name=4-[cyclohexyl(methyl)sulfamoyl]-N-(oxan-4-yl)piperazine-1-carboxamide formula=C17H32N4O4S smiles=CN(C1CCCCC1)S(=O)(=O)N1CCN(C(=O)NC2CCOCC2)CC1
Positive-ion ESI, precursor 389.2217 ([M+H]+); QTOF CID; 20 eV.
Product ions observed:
"m/z","abundance"
"87.0920","12"
"114.1280","7"
"149.0384","3"
"180.0808","6"
"262.1593","100"
"264.1572","7"
"389.2220","11"
CCS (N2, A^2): 190.2
